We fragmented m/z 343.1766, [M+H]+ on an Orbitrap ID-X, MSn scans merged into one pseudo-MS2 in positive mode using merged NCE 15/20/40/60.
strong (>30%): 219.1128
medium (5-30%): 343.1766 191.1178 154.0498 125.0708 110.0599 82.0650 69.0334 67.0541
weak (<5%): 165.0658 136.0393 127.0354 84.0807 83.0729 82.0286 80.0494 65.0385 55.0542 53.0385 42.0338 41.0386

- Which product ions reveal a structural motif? 84.0807 = tetrahydropyridinium (piperidine type)
- Molecular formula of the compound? C18H22N4O3
- Resolved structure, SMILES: c1(C)cc(C)nc(OC2CCCN(C(=O)c3cc(C4CC4)on3)C2)n1
